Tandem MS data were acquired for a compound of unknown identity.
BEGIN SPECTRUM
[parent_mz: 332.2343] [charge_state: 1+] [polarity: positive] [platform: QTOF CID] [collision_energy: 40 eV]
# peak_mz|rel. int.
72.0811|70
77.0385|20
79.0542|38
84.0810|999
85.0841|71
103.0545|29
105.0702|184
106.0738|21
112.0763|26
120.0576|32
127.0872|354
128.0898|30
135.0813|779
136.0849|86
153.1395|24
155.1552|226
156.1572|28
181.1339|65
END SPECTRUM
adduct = [M+H]+
neutral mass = 331.2260
formula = C19H29N3O2
smiles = COc1ccccc1C(C)NC(=O)N1CCCC1CN1CCCC1
